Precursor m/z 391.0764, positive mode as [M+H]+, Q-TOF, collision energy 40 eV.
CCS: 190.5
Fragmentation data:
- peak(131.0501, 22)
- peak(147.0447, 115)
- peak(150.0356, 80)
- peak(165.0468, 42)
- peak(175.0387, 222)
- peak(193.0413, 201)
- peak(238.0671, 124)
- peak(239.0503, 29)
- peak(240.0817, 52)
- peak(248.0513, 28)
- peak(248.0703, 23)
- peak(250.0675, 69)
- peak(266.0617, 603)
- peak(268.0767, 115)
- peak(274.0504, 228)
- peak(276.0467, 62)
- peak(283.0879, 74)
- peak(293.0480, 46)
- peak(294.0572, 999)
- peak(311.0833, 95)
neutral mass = 390.0686
precursor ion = C18H16FN2O5S+
fragments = 294.0572 C17H9FNO3+; 274.0504 C17H8NO3+; 266.0617 C16H9FNO2+
formula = C18H15FN2O5S
smiles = CS(=O)(=O)Cc1c(C(=O)Nc2ccc(F)c(C(N)=O)c2)oc2ccccc12
